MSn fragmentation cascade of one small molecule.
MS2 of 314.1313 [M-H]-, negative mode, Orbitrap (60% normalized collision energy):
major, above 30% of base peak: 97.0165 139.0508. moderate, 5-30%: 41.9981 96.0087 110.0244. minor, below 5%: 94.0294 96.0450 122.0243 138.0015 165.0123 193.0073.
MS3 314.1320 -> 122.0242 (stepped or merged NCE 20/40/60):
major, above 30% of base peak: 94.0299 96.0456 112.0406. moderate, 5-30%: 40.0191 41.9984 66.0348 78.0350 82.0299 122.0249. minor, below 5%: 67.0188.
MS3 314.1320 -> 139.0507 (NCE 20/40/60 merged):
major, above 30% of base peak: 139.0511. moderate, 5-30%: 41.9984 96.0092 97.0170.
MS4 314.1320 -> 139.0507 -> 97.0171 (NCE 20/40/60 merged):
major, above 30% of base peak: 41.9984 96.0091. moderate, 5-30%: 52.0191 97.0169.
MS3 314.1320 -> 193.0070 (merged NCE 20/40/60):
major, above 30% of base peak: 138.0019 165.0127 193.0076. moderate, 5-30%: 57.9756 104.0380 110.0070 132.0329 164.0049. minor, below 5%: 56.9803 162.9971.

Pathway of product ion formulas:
C14H18F2N3O3- -(C8H14F2N2O)-> C6H4NO2-
C14H18F2N3O3- -(C8H11F2NO)-> C6H7N2O2- -(C2H4N)-> C4H3NO2-
{"formula": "C14H19F2N3O3", "name": "(3aR,6aS)-N-[(2,2-difluorocyclohexyl)methyl]-4,6-dioxo-octahydropyrrolo[3,4-c]pyrrole-2-carboxamide", "smiles": "N(CC1CCCCC1(F)F)C(=O)N1CC2C(=O)NC(=O)C2C1"}
